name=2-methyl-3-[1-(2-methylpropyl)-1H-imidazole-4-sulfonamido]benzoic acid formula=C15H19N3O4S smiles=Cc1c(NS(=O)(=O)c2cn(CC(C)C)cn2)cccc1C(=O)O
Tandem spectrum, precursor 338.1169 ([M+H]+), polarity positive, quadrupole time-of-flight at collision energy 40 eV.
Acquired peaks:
msms <- data.frame(mass_to_charge = c(151.063, 106.066, 105.058, 133.053, 134.061, 187.055, 104.051, 200.083),
  y = c(1.00, 0.53, 0.27, 0.26, 0.26, 0.13, 0.07, 0.06),
  label = c("C8H9NO2+", "C7H8N+", "C7H7N+", "C8H7NO+", "C8H8NO+", NA, "C7H6N+", NA))
